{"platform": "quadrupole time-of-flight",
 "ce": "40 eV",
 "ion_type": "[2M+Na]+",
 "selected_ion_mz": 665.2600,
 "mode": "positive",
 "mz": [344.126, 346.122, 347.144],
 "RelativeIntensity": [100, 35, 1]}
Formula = C15H20ClN5O
